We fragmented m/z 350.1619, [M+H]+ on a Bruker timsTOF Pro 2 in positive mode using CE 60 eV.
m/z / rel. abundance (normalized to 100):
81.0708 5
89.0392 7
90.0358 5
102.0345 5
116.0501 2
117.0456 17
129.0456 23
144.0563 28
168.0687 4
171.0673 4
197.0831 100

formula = C19H19N5O2
smiles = CC(c1nc2c3ccccc3ncn2n1)N1C(=O)C2CCCCC2C1=O
name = 2-(1-{[1,2,4]triazolo[1,5-c]quinazolin-2-yl}ethyl)-octahydro-1H-isoindole-1,3-dione
